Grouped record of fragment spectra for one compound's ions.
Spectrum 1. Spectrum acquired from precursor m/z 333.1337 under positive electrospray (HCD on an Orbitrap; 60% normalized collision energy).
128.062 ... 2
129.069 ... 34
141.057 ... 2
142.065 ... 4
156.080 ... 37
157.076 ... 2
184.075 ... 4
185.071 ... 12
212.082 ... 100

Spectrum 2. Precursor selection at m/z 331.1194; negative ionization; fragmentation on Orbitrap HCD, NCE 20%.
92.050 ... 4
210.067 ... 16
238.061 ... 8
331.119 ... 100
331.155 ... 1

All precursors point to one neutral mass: 332.1264 from 333.1337 as [M+H]+; 332.1267 from 331.1194 as [M-H]-.
Q: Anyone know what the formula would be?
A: C19H16N4O2
Q: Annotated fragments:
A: from the [M+H]+ precursor, 212.082 C12H10N3O+
Q: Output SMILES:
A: Cc1ccc2ncc3c(=O)n(CC(=O)Nc4ccccc4)[nH]c3c2c1
Q: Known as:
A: 2-{8-METHYL-3-OXO-2H,3H,5H-PYRAZOLO[4,3-C]QUINOLIN-2-YL}-N-PHENYLACETAMIDE
